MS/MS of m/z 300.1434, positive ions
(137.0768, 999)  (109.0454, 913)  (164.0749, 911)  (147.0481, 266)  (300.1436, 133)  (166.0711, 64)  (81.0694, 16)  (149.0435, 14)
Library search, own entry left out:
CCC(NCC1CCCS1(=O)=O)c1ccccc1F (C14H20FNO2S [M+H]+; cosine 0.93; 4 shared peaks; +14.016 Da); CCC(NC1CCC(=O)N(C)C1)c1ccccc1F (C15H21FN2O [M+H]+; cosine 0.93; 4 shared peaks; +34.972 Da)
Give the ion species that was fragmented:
[M+H]+
Neutral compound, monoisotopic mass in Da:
299.1355
Candidate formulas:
C13H16F3N5 (+1.1 ppm), C12H23F2NO3S (-1.8 ppm), C15H22FNO2S (+2.0 ppm), C10H17F4N5O (-2.7 ppm), C10H17N7O4 (+6.4 ppm); 22 CHNOPSFCl formulas within 10 ppm
Proposed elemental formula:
C15H22FNO2S
Please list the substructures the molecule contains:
sulfone, secondary amine, benzene ring, aryl fluoride
Please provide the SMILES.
CCC(NCC1CCS(=O)(=O)CC1)c1ccccc1F
Which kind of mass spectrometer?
Bruker timsTOF Pro 2
Which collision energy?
20 eV
CCS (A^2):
168.0
